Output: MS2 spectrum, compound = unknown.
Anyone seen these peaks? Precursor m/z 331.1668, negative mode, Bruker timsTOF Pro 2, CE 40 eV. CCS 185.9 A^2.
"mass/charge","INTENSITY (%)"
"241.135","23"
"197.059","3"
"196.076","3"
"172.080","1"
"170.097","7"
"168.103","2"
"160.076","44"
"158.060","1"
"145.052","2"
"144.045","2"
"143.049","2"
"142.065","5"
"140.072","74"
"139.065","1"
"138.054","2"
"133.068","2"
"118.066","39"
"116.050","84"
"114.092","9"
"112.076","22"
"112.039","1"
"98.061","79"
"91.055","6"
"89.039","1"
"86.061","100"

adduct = [M-H]-
formula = C18H24N2O4
smiles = CCN(CC)C(=O)CCCC(=O)N1Cc2ccc(C(=O)O)cc2C1
